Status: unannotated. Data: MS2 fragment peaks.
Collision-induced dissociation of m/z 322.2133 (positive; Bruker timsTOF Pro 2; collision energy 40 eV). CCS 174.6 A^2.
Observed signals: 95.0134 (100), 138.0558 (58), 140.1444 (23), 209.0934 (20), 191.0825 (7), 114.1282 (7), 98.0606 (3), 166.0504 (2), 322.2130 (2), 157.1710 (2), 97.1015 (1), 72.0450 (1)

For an [M+H]+ ion, the uncharged species has mass 322.2133 - 1.0073 = 321.2060 Da.
Filtering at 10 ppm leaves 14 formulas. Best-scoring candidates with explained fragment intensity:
C10H27N9OS +0.3 ppm, 56%
C17H27N3O3 +2.4 ppm, 100%
C15H32NO4P -2.7 ppm, 28%
C12H28ClN7O +5.1 ppm, 100%
C12H25F2N7O -8.8 ppm, 42%
Tie-break: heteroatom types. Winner C17H27N3O3 (+2.4 ppm, RDBE 6); runner-up C12H28ClN7O needs more element kinds.
Breaking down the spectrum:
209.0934 C10H13N2O3+, loss of C7H15N
191.0825 C10H11N2O2+, loss of C7H17NO
140.1444 C9H18N+, loss of C8H10N2O3
138.0558 C7H8NO2+, loss of C10H20N2O
95.0134 C5H3O2+, loss of C12H25N3O
Candidate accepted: CC(NC(=O)c1ccoc1)C(=O)NCCN1CCCC(C)(C)C1, C17H27N3O3.
Caveat: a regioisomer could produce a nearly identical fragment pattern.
